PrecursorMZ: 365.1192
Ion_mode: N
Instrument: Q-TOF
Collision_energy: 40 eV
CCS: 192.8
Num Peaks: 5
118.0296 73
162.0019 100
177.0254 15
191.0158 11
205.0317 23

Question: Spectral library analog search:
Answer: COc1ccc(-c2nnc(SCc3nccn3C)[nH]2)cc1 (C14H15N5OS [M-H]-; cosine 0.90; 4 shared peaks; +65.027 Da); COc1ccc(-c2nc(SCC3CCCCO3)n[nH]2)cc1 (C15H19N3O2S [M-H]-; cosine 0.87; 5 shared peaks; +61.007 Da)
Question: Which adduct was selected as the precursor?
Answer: [M-H]-
Question: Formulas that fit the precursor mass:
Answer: C18H18N6OS (+0.5 ppm), C19H20F2O5 (-3.8 ppm), C10H22F4N6S2 (-5.1 ppm); 111 CHNOPSFCl formulas within 10 ppm
Question: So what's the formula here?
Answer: C18H18N6OS
Question: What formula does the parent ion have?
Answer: C18H17N6OS-
Question: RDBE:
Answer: 13
Question: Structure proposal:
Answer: COc1ccc(-c2nnc(SCc3cn4c(C)cc(C)nc4n3)[nH]2)cc1
